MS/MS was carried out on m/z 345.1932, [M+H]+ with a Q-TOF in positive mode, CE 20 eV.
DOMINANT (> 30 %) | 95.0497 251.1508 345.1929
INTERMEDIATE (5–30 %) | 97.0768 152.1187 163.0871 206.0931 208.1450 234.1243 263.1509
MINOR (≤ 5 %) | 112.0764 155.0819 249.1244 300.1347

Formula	C18H24N4O3
Smiles	CCN1C(=O)CC(C(=O)NCc2ccc(C)o2)C1c1nccn1CC
